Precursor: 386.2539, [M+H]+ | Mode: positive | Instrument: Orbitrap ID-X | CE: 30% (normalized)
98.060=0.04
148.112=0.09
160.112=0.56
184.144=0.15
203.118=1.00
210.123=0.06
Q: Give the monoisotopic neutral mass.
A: 385.2478
Q: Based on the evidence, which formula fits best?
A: C21H31N5O2
Q: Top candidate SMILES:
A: O=C(NCc1ccccc1N1CCCC1)N1CCN(C(=O)N2CCCC2)CC1
